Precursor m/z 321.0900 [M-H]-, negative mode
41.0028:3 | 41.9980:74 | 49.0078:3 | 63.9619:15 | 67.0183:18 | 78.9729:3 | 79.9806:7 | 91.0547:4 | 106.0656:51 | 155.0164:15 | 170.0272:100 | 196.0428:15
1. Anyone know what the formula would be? C15H18N2O4S
2. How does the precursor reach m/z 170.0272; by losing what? C8H9NO2
3. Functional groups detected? amide, sulfonamide, benzene ring, furan
4. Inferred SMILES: Cc1ccc(S(=O)(=O)NCCCNC(=O)c2ccco2)cc1
5. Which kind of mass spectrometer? Orbitrap ID-X
6. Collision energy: NCE 60%
